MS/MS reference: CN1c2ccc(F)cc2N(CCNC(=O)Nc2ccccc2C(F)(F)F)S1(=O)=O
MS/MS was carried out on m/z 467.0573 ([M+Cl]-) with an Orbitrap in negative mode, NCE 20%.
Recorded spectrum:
(160.0379, 23) C7H5F3N-,
(201.0141, 100) C7H6FN2O2S-,
(431.0831, 10)
